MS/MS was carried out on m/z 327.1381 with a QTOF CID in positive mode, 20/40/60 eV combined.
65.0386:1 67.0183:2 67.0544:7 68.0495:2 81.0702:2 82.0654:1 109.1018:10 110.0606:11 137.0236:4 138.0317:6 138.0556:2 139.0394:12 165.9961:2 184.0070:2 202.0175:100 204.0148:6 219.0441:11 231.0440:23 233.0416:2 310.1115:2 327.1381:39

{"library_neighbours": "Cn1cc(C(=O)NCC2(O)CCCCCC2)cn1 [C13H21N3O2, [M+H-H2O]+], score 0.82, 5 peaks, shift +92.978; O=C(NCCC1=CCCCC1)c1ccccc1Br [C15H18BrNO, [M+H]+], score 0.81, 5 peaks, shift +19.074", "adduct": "[M+H]+", "neutral_mass": "326.1300", "formula": "C15H22N2O4S", "groups": "amide; sulfonamide; furan", "smiles": "Cc1oc(C)c(S(N)(=O)=O)c1C(=O)NCCC1=CCCCC1"}
